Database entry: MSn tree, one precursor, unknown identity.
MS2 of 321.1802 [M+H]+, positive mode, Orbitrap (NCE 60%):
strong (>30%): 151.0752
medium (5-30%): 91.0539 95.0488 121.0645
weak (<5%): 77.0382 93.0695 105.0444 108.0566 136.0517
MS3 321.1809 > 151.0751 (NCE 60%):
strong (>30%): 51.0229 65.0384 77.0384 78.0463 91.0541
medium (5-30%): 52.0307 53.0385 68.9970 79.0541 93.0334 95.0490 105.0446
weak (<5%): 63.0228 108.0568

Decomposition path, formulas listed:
C17H25N2O4+ -(C8H14N2O2)-> C9H11O2+
Give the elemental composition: C17H24N2O4. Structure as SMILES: COc1cc(CN2CCOC(C(=O)NC3CC3)C2)cc(OC)c1. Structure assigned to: N-cyclopropyl-4-[(3,5-dimethoxyphenyl)methyl]morpholine-2-carboxamide.
